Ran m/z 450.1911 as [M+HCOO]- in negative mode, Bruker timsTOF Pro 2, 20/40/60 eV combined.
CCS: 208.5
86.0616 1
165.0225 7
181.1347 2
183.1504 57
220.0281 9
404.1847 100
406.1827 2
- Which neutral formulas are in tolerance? C20H28ClN5O2 (-0.6 ppm), C12H30Cl2FN9O (-1.3 ppm), C17H28F5NO4 (-2.4 ppm), C15H34Cl2FN5S (+8.1 ppm), C19H22F3N7 (+9.9 ppm); 94 CHNOPSFCl formulas within 10 ppm
- Provide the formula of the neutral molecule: C20H28ClN5O2
- Assigned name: 3-(butanamidomethyl)-N-[(7-chloro-1-methyl-1H-1,3-benzodiazol-2-yl)methyl]piperidine-1-carboxamide
- Deduced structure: c12c(Cl)cccc1nc(CNC(=O)N1CCCC(CNC(=O)CCC)C1)n2C
